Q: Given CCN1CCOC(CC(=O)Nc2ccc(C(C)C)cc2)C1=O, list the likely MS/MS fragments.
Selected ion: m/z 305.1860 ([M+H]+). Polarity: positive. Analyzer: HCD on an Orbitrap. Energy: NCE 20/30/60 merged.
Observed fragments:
{"moz": [44.049, 56.049, 72.044, 72.080, 86.060, 88.075, 91.054, 100.075, 105.070, 126.091, 128.070, 146.060, 201.123, 245.165, 287.176, 305.185],
 "intensity": [0.11, 0.05, 0.09, 0.17, 0.15, 0.05, 0.35, 0.84, 0.40, 0.10, 0.80, 0.05, 0.40, 0.12, 0.12, 1.00]}
